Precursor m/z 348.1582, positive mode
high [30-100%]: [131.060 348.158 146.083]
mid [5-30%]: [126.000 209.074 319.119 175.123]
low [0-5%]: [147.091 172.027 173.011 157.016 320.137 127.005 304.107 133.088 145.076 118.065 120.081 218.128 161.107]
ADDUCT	[M+H]+
FORMULA	C17H22ClN5O
SMILES	CCN(CC)c1ccc(C=NNC(=O)c2c(Cl)c(C)nn2C)cc1
INSTRUMENT	Orbitrap ID-X
COLLISION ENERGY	NCE 20/45/60 merged
